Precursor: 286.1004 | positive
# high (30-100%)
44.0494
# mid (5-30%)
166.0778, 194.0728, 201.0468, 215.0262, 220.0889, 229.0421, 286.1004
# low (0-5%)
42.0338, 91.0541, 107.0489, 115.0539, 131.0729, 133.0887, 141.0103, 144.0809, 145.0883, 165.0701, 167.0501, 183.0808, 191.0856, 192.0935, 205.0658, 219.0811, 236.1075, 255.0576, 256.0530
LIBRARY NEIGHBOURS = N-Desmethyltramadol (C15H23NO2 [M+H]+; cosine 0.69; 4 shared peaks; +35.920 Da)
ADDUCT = [M+H]+
NEUTRAL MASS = 285.0920
FORMULA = C17H16ClNO
CLASS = Benzoxepines / Dibenzoxepines
SMILES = C12CN(C)CC1c1cc(Cl)ccc1Oc1ccccc12
NAME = Asenapine
INSTRUMENT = Orbitrap ID-X
COLLISION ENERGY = NCE 45
